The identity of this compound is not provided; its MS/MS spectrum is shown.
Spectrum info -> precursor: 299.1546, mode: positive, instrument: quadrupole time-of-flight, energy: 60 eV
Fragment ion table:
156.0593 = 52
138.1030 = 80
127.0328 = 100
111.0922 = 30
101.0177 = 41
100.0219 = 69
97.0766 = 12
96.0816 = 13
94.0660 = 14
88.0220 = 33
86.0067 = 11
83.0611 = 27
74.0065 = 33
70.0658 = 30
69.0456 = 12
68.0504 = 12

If [M+H]+ is correct, the neutral compound is 299.1546 - 1.0073 = 298.1473 Da.
Elemental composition C13H22N4O2S (+3.3 ppm, RDBE 5), picked from 27 formulas within 10 ppm.
Main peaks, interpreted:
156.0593 C6H10N3S+, loss of C7H13NO2
127.0328 C5H7N2S+, loss of C8H16N2O2
111.0922 C6H11N2+, loss of C7H12N2O2S
101.0177 C3H5N2S+, loss of C10H18N2O2
94.0660 C6H8N+, loss of C7H15N3O2S
83.0611 C4H7N2+, loss of C9H16N2O2S
70.0658 C4H8N+, loss of C9H15N3O2S
Assign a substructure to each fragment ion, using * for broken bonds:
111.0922 *C(C)N1CCN(*)CC1
101.0177 *Cc1nsc(*)n1
83.0611 *N1CCN(*)CC1
Formula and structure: C13H22N4O2S; CCOC(=O)C(C)N1CCN(c2nc(CC)ns2)CC1
Why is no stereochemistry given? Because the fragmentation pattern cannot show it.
